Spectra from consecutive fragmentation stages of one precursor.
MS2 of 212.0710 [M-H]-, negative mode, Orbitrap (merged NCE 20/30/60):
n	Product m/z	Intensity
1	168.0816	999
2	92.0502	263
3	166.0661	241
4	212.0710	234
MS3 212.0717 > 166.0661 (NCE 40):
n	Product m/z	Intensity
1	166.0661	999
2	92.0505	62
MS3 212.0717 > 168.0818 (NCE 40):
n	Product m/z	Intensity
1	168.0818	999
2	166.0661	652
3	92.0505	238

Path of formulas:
C13H10NO2- -(CH2O2)-> C12H8N-
C13H10NO2- -(CO2)-> C12H10N-
- Molecular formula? C13H11NO2
- Tentative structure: O=C(O)c1ccccc1Nc1ccccc1
- Molecule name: N-phenylanthranilic acid
